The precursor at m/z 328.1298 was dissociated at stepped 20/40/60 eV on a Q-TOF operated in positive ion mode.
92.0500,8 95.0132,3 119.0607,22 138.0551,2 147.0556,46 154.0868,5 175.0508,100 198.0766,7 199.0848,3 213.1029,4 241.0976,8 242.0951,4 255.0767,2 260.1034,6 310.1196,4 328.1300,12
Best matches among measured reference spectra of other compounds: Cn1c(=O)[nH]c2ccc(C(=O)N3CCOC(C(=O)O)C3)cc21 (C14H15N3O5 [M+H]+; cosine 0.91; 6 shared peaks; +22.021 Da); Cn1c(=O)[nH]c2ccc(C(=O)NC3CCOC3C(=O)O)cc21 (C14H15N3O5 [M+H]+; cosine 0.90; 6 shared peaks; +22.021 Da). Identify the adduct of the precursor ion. [M+H]+. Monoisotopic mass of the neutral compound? 327.1219. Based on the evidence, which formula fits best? C17H17N3O4. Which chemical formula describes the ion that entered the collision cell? C17H18N3O4+. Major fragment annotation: 175.0508 C9H7N2O2+, 147.0556 C8H7N2O+, 119.0607 C7H7N2+. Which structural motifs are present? amide; benzene ring; morpholine; furan; imidazole. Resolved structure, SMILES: Cn1c(=O)[nH]c2ccc(C(=O)N3CCOC(c4ccco4)C3)cc21.
